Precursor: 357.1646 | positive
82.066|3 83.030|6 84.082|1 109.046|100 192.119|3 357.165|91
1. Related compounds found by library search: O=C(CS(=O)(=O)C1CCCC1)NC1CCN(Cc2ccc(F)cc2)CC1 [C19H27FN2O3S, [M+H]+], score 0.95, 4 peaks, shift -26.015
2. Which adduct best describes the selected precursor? [M+H]+
3. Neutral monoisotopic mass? 356.1570
4. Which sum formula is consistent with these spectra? C17H25FN2O3S
5. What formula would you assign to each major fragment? 109.046 C7H6F+, 82.066 C5H8N+
6. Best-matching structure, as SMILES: O=S(=O)(CC1CCCO1)NC1CCN(Cc2ccc(F)cc2)CC1
7. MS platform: Bruker timsTOF Pro 2
8. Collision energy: 20/40/60 eV combined
9. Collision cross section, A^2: 188.2
